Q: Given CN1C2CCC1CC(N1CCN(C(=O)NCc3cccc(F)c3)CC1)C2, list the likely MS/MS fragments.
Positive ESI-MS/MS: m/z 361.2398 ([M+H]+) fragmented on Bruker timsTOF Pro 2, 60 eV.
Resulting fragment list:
dominant [> 30 %]: 124.113 98.097. intermediate [5–30 %]: 83.073 82.065 93.070. minor [≤ 5 %]: 91.055 95.086 210.197 94.066 96.081 113.108 67.055 95.073.
CCS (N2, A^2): 174.9
